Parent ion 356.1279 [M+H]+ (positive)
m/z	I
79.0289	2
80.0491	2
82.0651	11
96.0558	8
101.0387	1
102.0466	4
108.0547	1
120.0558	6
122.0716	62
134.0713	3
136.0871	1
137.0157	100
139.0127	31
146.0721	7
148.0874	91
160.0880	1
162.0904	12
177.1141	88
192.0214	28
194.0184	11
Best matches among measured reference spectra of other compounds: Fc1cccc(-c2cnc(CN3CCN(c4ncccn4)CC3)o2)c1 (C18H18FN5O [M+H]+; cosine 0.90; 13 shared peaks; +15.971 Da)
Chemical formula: C18H18ClN5O
Peak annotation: 192.0214 C10H7ClNO+, 177.1141 C9H13N4+, 148.0874 C8H10N3+, 146.0721 C8H8N3+, 122.0716 C6H8N3+, 120.0558 C6H6N3+, 96.0558 C4H6N3+, 82.0651 C5H8N+
Which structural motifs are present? tertiary amine, benzene ring, piperazine, pyrimidine, aryl chloride
Structure, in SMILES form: Clc1ccc(-c2cnc(CN3CCN(c4ncccn4)CC3)o2)cc1
Best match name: 2-(4-{[5-(4-chlorophenyl)-1,3-oxazol-2-yl]methyl}piperazin-1-yl)pyrimidine
Instrument: Bruker timsTOF Pro 2
CE: 40 eV
CCS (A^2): 191.6
